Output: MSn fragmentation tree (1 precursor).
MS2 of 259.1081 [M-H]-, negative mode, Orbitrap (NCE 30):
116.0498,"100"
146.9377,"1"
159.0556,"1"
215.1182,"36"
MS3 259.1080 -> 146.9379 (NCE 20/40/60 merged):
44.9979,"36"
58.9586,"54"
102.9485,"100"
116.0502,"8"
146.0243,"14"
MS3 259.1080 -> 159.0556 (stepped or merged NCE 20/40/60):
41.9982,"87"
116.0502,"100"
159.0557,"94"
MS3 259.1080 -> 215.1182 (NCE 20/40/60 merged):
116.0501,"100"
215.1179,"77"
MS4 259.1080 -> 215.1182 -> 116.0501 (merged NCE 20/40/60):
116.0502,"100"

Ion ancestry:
C14H15N2O3- -(C5H8O2)-> C9H7N2O-
C14H15N2O3- -(CO2)-> C13H15N2O- -(C5H9NO)-> C8H6N-
Formula	C14H16N2O3
Smiles	CCCC(NC(=O)c1cc2ccccc2[nH]1)C(=O)O
